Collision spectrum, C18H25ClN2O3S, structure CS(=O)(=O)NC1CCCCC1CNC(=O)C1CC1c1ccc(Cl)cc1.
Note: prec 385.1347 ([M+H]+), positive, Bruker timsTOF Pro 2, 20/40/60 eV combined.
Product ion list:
95.086 (130, C7H11+), 112.112 (126, C7H14N+), 115.055 (179, C9H7+), 116.062 (161, C9H8+), 143.050 (95, C10H7O+), 144.057 (999), 151.031 (50, C9H8Cl+), 161.016 (50, C10H6Cl+), 179.026 (281, C10H8ClO+), 196.053 (40, C10H11ClNO+), 207.117 (463), 290.131 (239, C17H21ClNO+), 385.135 (299, C18H26ClN2O3S+)
CCS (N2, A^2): 195.1
